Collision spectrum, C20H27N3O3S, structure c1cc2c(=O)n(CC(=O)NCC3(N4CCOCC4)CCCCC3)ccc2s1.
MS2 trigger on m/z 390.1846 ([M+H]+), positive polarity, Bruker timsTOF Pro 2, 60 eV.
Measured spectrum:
(164.017,1.00) <C8H6NOS+>,(134.007,0.76) <C7H4NS+>,(192.012,0.10) <C9H6NO2S+>,(88.077,0.07) <C4H10NO+>,(152.018,0.04) <C7H6NOS+>
